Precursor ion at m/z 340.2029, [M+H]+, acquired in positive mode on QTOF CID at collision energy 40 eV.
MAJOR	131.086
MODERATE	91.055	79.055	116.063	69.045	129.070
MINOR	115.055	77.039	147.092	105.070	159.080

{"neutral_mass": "339.1947", "candidate_formulas": "C20H25N3O2 (+2.8 ppm), C12H29N5O4S (+4.7 ppm), C17H26F5N (-8.6 ppm), C10H29N9S2 (-9.2 ppm); 29 CHNOPSFCl formulas within 10 ppm", "formula": "C20H25N3O2", "fragments": "131.086 C10H11+; 116.063 C9H8+; 91.055 C7H7+; 79.055 C6H7+; 69.045 C3H5N2+", "smiles": "Cc1cccc(C2(C(=O)NC3CC(Cn4cccn4)CC3O)CC2)c1"}
